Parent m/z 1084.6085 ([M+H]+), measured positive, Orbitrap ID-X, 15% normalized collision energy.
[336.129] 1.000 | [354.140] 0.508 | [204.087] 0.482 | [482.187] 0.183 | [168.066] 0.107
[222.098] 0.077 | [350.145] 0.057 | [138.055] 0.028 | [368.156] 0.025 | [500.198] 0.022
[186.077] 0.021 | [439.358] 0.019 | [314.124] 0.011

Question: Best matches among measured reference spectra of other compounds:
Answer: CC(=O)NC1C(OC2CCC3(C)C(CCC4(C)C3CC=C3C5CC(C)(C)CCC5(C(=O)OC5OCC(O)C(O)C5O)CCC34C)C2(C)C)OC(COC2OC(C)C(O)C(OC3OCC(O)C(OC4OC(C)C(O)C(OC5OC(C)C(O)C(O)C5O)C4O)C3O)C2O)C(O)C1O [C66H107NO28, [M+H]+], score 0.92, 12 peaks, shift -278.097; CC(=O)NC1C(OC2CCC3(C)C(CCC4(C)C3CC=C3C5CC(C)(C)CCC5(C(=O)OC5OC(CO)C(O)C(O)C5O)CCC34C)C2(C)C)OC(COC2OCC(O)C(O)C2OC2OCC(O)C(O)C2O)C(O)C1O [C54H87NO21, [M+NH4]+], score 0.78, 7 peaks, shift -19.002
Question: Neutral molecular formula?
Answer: C55H89NO20
Question: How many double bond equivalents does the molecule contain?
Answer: 12
Question: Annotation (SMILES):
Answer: CC(=O)NC1C(OC2CCC3(C)C(CCC4(C)C3CC=C3C5CC(C)(C)CCC5(C(=O)OC5OCC(O)C(O)C5O)CCC34C)C2(C)C)OC(COC2OC(C)C(O)C(OC3OC(C)C(O)C(O)C3O)C2O)C(O)C1O
